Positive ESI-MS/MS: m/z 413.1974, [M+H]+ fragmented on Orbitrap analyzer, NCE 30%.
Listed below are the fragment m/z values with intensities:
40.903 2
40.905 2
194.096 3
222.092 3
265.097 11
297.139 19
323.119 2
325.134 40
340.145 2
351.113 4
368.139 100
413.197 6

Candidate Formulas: C25H24N4O2 (+0.5 ppm), C23H29N2O3P (-3.5 ppm), C24H29ClN2O2 (-4.0 ppm), C20H32F4S2 (+4.8 ppm); 58 CHNOPSFCl formulas within 5 ppm
Formula: C25H24N4O2
Smiles: C(c1cccc(N=C(c2ccccc2)c2c(O)[nH]c3cc(C(N)=O)ccc23)c1)N(C)C
